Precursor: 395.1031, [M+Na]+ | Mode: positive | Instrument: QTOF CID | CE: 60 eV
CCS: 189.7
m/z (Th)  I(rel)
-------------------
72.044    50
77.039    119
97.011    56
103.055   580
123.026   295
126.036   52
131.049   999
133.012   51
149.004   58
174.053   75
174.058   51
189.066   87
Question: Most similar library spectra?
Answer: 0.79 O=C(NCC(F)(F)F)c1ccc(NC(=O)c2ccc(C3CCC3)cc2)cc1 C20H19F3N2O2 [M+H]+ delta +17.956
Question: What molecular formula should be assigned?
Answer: C19H20N2O4S
Question: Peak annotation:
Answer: 174.053 C8H9NNaO2+, 131.049 C9H7O+, 123.026 C7H7S+, 103.055 C8H7+, 77.039 C6H5+
Question: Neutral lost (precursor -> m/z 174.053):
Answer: C11H11NO2S
Question: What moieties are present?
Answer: carboxylic acid; amide; lactam; benzene ring; thiophene
Question: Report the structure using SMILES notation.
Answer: CN1C(=O)CC(C(=O)NCCc2ccc(C(=O)O)cc2)C1c1cccs1
Question: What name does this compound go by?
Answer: 4-(2-{[1-methyl-5-oxo-2-(thiophen-2-yl)pyrrolidin-3-yl]formamido}ethyl)benzoic acid
